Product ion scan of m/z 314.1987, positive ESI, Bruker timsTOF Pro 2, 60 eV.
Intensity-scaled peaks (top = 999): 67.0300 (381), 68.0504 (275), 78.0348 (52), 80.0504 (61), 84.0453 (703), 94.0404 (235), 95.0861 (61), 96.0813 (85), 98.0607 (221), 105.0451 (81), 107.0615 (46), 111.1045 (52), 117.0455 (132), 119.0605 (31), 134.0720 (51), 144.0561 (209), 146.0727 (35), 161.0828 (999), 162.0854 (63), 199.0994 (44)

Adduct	[M+H]+
Fragments	161.0828 C8H9N4+, 144.0561 C8H6N3+, 98.0607 C5H8NO+, 84.0453 C4H6NO+, 68.0504 C4H6N+
Formula	C17H23N5O
Groups	lactam; nitrile; pyrimidine
Name	6-{[(2S,3R)-2-tert-butyl-6-oxopiperidin-3-yl]amino}-2-cyclopropylpyrimidine-4-carbonitrile
Smiles	C1(C(C)(C)C)NC(=O)CCC1Nc1cc(C#N)nc(C2CC2)n1
